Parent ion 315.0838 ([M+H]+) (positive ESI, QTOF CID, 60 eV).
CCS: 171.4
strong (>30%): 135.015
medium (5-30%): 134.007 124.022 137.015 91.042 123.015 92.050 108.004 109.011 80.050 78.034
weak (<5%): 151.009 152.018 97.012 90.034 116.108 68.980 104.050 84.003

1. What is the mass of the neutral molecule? 314.0759
2. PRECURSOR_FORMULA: C13H19N2O3S2+
3. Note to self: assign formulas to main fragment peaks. 135.015 C7H5NS+, 134.007 C7H4NS+, 124.022 C6H6NS+, 80.050 C5H6N+
4. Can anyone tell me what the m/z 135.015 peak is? C7H5NS+
5. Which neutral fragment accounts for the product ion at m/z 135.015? C6H14NO3S
6. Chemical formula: C13H18N2O3S2
7. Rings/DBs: 6
8. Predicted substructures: alcohol, sulfonamide, pyridine, thiophene
9. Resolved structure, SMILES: CCCCN(CCO)S(=O)(=O)c1cnc2ccsc2c1
